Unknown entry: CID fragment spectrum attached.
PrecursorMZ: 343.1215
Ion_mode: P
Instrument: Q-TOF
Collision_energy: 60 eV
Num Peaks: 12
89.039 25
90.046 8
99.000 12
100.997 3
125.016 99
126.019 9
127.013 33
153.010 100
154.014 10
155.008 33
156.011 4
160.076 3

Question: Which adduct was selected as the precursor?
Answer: [M+H]+
Question: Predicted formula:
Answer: C19H19ClN2O2
Question: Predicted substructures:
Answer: amide, benzene ring, pyridine, piperidine, aryl chloride
Question: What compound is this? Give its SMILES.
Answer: Cc1ccc(C(=O)N2CC3CC(C2)c2cccc(=O)n2C3)c(Cl)c1
